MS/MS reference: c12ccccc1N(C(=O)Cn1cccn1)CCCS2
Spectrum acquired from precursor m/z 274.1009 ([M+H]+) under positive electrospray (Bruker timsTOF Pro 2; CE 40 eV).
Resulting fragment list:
81.045 999 C4H5N2+
117.057 67 C8H7N+
124.022 63 C6H6NS+
130.066 37 C9H8N+
132.081 42 C9H10N+
136.022 103 C7H6NS+
137.029 62 C7H7NS+
138.037 32 C7H8NS+
144.081 201 C10H10N+
149.030 96 C8H7NS+
150.038 459 C8H8NS+
163.045 45 C9H9NS+
166.069 81 C9H12NS+
178.033 24 C9H8NOS+
178.069 277 C10H12NS+
CCS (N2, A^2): 158.8
